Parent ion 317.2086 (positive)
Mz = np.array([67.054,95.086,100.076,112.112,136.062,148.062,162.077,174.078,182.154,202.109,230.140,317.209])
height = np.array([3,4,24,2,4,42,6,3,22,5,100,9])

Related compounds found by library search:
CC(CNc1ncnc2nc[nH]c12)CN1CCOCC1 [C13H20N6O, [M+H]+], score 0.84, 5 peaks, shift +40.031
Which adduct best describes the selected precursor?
[M+H]+
Determine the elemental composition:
C16H24N6O
Peak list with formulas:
230.140 C12H16N5+, 148.062 C6H6N5+, 100.076 C5H10NO+
Detected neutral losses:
C4H9NO (morpholine) to 230.140
Structurally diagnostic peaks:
100.076 = methylene-morpholinium
Substructures:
tertiary amine, piperidine, morpholine, pyrazole, pyrimidine
Compound:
4-[2-(1-{1H-pyrazolo[3,4-d]pyrimidin-4-yl}piperidin-4-yl)ethyl]morpholine
Tentative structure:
[nH]1ncc2c(N3CCC(CCN4CCOCC4)CC3)ncnc12
Which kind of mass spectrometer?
Orbitrap ID-X
Collision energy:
45% (normalized)
